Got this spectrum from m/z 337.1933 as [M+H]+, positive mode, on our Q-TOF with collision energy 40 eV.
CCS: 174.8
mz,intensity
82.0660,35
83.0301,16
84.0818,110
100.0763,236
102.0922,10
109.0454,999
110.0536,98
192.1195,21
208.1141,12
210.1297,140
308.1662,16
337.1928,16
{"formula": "C18H25FN2O3", "smiles": "O=C(N1CCC(OCc2ccc(F)cc2)CC1)C1(O)CCCNC1"}
